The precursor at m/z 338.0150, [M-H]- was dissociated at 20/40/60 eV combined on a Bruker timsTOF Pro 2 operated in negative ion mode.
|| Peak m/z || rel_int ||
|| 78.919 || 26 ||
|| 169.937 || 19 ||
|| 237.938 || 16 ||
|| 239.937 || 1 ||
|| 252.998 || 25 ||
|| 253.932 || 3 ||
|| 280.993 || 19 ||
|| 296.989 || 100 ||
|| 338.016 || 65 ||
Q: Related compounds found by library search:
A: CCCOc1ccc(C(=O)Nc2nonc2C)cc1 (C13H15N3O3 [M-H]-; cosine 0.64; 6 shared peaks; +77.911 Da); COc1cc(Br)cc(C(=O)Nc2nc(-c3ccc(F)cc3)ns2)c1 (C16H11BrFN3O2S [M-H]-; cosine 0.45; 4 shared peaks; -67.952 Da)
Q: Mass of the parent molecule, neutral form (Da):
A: 339.0219
Q: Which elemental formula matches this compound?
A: C13H14BrN3O3
Q: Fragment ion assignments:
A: 78.919 Br-
Q: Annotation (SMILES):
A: Cc1nonc1NC(=O)c1cc(Br)cc(OC(C)C)c1
